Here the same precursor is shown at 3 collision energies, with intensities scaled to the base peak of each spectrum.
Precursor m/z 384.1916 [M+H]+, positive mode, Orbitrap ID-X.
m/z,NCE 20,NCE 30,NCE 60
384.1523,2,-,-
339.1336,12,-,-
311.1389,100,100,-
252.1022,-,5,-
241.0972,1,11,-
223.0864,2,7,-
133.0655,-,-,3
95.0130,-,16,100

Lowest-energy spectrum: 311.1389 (C18H19N2O3+) on top. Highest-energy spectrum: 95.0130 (C5H3O2+) on top.
Q: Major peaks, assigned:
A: 339.1336 C19H19N2O4+, 311.1389 C18H19N2O3+, 241.0972 C14H13N2O2+, 95.0130 C5H3O2+
Q: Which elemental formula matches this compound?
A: C21H25N3O4
Q: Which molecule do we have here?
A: 7-BUTANAMIDO-2-(FURAN-2-CARBONYL)-N,N-DIMETHYL-1,2,3,4-TETRAHYDROISOQUINOLINE-3-CARBOXAMIDE
Q: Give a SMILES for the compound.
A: CCCC(=O)Nc1ccc2c(c1)CN(C(=O)c1ccco1)C(C(=O)N(C)C)C2
